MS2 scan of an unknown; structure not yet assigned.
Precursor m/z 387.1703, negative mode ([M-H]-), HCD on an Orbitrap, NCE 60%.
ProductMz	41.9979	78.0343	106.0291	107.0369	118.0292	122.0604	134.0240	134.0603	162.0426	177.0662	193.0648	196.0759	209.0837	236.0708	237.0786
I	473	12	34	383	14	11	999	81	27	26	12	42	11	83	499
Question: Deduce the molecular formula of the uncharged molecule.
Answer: C24H24N2O3
Question: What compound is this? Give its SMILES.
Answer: c1(NC(=O)C(Cc2ccccc2)NC(=O)c2ccc(C)cc2)ccc(OC)cc1
